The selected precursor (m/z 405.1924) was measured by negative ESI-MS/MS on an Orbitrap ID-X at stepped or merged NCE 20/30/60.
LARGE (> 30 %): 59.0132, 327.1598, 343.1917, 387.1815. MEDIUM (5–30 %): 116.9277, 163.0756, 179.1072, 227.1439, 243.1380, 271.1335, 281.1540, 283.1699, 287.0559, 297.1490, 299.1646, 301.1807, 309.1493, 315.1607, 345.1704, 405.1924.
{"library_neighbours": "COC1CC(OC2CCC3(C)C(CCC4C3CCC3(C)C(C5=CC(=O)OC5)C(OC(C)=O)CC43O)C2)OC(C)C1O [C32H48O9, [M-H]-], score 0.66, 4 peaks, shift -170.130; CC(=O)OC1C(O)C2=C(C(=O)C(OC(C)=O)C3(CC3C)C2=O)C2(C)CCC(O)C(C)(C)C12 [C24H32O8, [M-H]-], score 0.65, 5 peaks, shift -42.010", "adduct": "[M-H]-", "neutral_mass": "406.1992", "formula": "C22H30O7", "fragments": "387.1815 C22H27O6-, 343.1917 C21H27O4-, 327.1598 C20H23O4-, 283.1699 C19H23O2-, 59.0132 C2H3O2-", "diagnostic_ions": "59.0132 = acetate or sugar cross-ring ion", "class": "Prenol lipids", "np_class": "Terpenoids; Diterpenoids; Kaurane and Phyllocladane diterpenoids", "smiles": "OC1C2CCC3C45COC(O)(C(O)C4C(C)(C)CCC5OC(C)=O)C13C(=O)C2=C", "name": "Lasiokaurin", "reported_from": "Isodon longitubus, Isodon rugosus and others"}
